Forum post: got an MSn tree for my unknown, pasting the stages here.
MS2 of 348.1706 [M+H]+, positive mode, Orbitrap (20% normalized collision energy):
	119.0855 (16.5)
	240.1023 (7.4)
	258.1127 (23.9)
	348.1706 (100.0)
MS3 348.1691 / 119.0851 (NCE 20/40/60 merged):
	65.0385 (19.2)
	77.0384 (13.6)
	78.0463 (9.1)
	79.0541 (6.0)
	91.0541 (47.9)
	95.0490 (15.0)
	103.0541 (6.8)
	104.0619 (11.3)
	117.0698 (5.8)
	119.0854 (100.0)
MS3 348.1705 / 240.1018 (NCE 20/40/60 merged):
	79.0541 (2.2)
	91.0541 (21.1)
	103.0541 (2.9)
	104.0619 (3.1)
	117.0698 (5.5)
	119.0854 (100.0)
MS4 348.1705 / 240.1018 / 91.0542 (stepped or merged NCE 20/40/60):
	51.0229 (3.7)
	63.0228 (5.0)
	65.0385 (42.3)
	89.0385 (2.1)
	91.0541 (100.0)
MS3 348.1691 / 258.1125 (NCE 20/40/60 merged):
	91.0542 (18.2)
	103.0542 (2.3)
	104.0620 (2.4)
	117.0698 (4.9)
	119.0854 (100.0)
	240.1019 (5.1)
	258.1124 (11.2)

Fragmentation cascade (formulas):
C21H22N3O2+, minus C12H11N3O2 gives C9H11+
C21H22N3O2+, minus C6H8N2 gives C15H14NO2+, minus C8H7NO2 gives C7H7+
Question: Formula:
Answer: C21H21N3O2
Question: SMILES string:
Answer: Cc1ccc(C)c(Cn2cccc(C(=O)Nc3cccc(C)n3)c2=O)c1
